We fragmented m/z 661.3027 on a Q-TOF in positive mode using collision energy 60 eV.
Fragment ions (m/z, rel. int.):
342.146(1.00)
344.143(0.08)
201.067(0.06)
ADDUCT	[2M+Na]+
FORMULA	C13H25N3O4S
SMILES	CC1(C)OCCC1NC(=O)N1CCCN(S(C)(=O)=O)CC1
